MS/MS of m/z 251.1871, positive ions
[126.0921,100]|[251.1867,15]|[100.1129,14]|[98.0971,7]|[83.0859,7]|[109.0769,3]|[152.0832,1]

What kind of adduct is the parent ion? [M+H]+. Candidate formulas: C13H22N4O (+1.8 ppm), C10H23FN4O2 (-2.7 ppm), C11H27N2O2P (-4.8 ppm), C12H27ClN2O (-5.5 ppm), C12H26O5 (+7.2 ppm). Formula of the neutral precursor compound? C13H22N4O. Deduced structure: Cn1cc(CCNC(=O)N2CCCCCC2)cn1. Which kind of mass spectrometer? Bruker timsTOF Pro 2. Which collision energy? 20 eV. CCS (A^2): 158.4.
